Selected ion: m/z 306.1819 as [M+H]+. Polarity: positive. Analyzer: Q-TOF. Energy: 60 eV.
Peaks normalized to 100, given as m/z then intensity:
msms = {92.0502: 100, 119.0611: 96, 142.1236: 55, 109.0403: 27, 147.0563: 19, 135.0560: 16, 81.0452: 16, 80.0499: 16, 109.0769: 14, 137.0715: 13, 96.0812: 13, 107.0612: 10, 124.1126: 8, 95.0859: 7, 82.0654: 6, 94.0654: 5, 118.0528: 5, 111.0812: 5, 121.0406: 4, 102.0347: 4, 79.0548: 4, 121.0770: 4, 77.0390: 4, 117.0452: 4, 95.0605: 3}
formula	C16H23N3O3
smiles	C1CC(c2n[nH]cc2C(=O)N2CCC3OCCCC3C2)CO1
